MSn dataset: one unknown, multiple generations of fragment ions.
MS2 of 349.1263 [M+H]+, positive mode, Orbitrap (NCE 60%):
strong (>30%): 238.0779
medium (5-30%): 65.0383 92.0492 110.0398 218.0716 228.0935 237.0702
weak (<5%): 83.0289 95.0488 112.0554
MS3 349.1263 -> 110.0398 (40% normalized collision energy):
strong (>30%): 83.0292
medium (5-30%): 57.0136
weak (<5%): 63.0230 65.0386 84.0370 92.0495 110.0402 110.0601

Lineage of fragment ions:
C20H15F2N4+ -(C14H10FN3)-> C6H5FN+
Q: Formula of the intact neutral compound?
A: C20H14F2N4
Q: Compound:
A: N2,N3-bis(4-fluorophenyl)quinoxaline-2,3-diamine
Q: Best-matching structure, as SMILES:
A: Fc1ccc(Nc2nc3ccccc3nc2Nc2ccc(F)cc2)cc1
